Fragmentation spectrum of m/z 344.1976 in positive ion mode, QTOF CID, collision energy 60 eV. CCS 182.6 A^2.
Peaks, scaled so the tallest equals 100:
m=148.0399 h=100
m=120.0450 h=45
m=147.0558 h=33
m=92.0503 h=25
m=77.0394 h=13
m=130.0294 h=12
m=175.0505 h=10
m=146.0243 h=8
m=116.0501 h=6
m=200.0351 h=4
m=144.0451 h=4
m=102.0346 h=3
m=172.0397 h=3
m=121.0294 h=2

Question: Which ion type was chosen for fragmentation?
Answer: [M+H]+
Question: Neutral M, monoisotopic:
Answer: 343.1896
Question: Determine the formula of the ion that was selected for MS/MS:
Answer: C19H26N3O3+
Question: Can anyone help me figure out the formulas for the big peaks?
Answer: 148.0399 C8H6NO2+; 147.0558 C8H7N2O+; 120.0450 C7H6NO+; 92.0503 C6H6N+; 77.0394 C6H5+
Question: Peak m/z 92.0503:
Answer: C6H6N+
Question: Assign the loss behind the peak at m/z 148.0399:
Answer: C11H20N2O
Question: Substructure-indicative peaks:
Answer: 77.0394 = phenyl
Question: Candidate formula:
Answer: C19H25N3O3
Question: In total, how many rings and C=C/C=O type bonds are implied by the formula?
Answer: 9
Question: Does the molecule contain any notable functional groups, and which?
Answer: amide; lactam; benzene ring
Question: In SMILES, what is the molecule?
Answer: CCC(CC)N(C(=O)CC1NC(=O)c2ccccc2NC1=O)C1CC1
